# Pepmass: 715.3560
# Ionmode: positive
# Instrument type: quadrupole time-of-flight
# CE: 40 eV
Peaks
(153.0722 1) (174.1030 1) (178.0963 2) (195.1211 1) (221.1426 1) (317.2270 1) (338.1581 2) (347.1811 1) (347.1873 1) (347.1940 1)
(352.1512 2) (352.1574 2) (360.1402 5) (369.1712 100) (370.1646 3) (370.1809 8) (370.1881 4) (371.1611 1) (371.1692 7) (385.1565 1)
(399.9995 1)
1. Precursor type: [2M+Na]+
2. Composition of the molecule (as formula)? C18H26N4OS
3. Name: N-[1-(5-ethyl-4-methylthiophen-2-yl)ethyl]-1-methyl-1H,4H,5H,6H,7H,8H-pyrazolo[4,3-c]azepine-5-carboxamide
4. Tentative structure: CCc1sc(C(C)NC(=O)N2CCCc3c(cnn3C)C2)cc1C
